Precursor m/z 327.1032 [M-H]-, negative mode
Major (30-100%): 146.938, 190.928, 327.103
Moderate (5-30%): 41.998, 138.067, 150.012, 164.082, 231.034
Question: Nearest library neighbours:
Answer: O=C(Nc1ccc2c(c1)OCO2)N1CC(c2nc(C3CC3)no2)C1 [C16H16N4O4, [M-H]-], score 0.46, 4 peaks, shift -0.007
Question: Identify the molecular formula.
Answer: C15H16N6OS
Question: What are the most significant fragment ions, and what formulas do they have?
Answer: 231.034 C10H7N4OS-; 138.067 C6H8N3O-; 41.998 CNO-
Question: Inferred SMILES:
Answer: Cc1cc(C(=O)NC2CN(c3ncnc4ccsc34)C2)n(C)n1
Question: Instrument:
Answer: Orbitrap ID-X
Question: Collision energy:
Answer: NCE 20%
